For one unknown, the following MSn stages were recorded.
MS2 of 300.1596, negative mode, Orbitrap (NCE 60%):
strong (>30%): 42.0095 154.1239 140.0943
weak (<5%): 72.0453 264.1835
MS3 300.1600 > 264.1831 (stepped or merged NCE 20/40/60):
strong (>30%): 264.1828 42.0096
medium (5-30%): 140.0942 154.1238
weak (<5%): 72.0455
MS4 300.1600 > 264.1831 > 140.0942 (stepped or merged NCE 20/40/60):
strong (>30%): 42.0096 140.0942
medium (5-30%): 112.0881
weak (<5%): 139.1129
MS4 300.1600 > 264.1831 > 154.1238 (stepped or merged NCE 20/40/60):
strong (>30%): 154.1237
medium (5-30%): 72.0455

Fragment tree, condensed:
C13H23ClN5O- -(ClH)-> C13H22N5O- -(C8H12O)-> C5H10N5-
C13H23ClN5O- -(ClH)-> C13H22N5O- -(C4H6N4)-> C9H16NO-
ADDUCT: [M+Cl]-
FORMULA: C13H23N5O
SMILES: CC(CN(C)C(=O)C1CCCC1(C)C)c1nn[nH]n1
